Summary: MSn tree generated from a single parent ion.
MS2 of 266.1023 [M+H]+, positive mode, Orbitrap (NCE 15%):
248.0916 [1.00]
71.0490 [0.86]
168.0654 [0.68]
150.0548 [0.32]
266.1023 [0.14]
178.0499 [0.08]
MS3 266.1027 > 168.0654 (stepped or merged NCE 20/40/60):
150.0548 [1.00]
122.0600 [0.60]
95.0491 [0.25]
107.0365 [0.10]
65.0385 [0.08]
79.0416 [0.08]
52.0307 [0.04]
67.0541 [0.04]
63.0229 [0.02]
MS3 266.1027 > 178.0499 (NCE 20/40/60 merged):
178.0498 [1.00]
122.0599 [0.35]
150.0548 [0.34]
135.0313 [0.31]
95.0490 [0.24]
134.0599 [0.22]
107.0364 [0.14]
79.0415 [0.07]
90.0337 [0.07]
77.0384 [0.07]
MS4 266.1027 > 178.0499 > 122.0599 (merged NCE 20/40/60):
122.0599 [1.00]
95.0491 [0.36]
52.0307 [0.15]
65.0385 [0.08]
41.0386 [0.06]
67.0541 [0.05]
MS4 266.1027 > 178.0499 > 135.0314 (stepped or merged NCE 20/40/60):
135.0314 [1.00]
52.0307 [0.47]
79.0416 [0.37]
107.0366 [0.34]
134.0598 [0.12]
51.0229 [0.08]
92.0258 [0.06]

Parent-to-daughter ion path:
C13H16NO5+ -(C5H6O2)-> C8H10NO3+
C13H16NO5+ -(C4H8O2)-> C9H8NO3+ -(C2O2)-> C7H8NO+
C13H16NO5+ -(C4H8O2)-> C9H8NO3+ -(C2H3O)-> C7H5NO2+
Question: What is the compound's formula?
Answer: C13H15NO5
Question: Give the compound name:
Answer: 5-methoxy-2-[(2S)-oxolane-2-amido]benzoic acid
Question: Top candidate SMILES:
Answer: COc1ccc(NC(=O)C2CCCO2)c(C(=O)O)c1
